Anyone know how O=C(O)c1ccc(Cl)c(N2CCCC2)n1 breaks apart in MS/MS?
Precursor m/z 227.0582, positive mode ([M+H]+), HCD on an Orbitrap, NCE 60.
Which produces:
181.053 35 C9H10ClN2+
164.026 29 C9H7ClN+
154.042 32
146.084 30 C9H10N2+
145.076 100 C9H9N2+
140.014 20
139.006 20 C6H4ClN2+
129.057 15 C9H7N+
128.049 48 C9H6N+
126.010 17
119.073 42
118.065 78
118.053 14 C7H6N2+
117.057 23
114.010 20 C5H5ClN+
91.054 34
